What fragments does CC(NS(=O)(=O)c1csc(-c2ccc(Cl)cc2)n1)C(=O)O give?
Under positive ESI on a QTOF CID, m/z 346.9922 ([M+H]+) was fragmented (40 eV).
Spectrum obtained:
138.010 8
167.981 9
194.991 100
197.995 16
259.960 5 C9H7ClNO2S2+
300.987 28 C11H10ClN2O2S2+
